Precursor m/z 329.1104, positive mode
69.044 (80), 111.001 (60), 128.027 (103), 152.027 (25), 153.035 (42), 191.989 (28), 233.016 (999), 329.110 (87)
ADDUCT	[M+H]+
NEUTRAL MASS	328.1028
FORMULA	C13H20N4O2S2
FRAGMENTS	233.016 C6H9N4O2S2+, 153.035 C6H7N3S+
SMILES	C1CCCCC(NS(=O)(=O)c2c(C)nc3sc(C)nn23)C1
INSTRUMENT	Orbitrap ID-X
COLLISION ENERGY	NCE 45
